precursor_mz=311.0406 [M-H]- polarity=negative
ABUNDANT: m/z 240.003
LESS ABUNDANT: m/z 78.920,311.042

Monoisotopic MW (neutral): 312.0473
Best-fit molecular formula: C13H17BrN2O2
Major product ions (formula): 240.003 C10H11BrNO-, 78.920 Br-
Which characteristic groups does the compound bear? amide, benzene ring, aryl bromide
Can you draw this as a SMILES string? Cc1cc(CCC(=O)NCCC(N)=O)ccc1Br
Which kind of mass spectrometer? Bruker timsTOF Pro 2
Collision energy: 20 eV
Collision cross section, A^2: 167.7
